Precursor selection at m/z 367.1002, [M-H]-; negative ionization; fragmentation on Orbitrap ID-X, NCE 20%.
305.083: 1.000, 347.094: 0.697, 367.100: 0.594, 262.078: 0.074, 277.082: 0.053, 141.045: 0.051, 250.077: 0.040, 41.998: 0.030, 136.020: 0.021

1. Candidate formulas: C19H14F2N4O2 (-2.7 ppm), C11H16ClF3N8O (-3.5 ppm), C18H22Cl2N2O2 (+4.5 ppm); 68 CHNOPSFCl formulas within 5 ppm
2. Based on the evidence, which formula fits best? C19H14F2N4O2
3. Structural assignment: Cc1nnc(-c2cc3ccccc3n2CC(=O)Nc2ccc(F)cc2F)o1
